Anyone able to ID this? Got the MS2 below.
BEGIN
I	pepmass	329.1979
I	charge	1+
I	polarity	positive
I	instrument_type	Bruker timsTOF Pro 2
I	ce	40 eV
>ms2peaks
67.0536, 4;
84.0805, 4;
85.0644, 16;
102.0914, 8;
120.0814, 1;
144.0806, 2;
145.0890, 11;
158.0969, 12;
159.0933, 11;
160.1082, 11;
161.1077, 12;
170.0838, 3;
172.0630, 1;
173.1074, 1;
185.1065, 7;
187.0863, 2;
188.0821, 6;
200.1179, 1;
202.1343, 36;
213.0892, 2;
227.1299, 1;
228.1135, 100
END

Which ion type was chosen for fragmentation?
[M+H]+
The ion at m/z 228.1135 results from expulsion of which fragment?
C5H11NO
What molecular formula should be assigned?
C18H24N4O2
Double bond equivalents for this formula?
9
What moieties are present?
urea; benzene ring; pyrazole
Putative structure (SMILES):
Cc1cc(C)cc(-n2nc(NC(=O)NCC3CCCO3)cc2C)c1
